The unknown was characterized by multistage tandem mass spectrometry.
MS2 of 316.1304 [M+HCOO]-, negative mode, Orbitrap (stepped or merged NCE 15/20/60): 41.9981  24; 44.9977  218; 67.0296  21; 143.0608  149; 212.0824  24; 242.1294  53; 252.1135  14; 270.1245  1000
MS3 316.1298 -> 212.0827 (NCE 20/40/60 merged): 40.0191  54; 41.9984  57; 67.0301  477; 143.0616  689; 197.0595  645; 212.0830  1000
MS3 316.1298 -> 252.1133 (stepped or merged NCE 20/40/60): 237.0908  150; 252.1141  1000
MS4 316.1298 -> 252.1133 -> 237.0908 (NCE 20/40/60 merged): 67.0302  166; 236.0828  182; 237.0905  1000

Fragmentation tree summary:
C16H18N3O4- -(C4H8O3)-> C12H10N3O-
C16H18N3O4- -(CH4O3)-> C15H14N3O- -(CH3)-> C14H11N3O-
Assigned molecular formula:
C15H17N3O2
Elucidated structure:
CC(NC(=O)C1(O)CC1)c1ccc(-n2ccnc2)cc1
